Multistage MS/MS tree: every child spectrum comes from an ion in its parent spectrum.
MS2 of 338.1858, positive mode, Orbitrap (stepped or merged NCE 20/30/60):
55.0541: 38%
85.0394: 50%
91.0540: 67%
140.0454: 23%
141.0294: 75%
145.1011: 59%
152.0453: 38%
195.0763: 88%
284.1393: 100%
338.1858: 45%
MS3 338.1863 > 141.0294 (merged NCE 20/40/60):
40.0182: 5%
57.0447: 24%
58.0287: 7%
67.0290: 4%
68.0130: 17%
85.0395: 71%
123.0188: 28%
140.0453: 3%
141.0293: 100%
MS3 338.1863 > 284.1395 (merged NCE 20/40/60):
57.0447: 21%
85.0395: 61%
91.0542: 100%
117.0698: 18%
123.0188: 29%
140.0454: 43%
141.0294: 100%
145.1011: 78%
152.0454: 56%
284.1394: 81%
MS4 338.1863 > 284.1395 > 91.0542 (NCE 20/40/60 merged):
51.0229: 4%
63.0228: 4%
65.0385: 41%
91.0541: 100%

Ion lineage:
C20H24N3O2+ -(C4H6)-> C16H18N3O2+ -(C9H11N3O2)-> C7H7+
Adduct	[M+H]+
Formula	C20H23N3O2
Smiles	O=C(c1cnc(OCC2CC2)cn1)N1CCCC1Cc1ccccc1
